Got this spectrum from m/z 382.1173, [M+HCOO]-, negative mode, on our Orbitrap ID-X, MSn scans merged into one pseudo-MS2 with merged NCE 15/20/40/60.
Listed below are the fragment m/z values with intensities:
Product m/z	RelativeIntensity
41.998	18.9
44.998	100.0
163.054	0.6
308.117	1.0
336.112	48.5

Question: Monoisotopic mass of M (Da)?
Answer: 337.1193
Question: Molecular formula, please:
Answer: C16H20ClN3O3
Question: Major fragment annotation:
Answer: 336.112 C16H19ClN3O3-; 41.998 CNO-
Question: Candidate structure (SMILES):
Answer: CC1CCN(C(=O)c2cc(N3CCNC3=O)ccc2Cl)CC1O
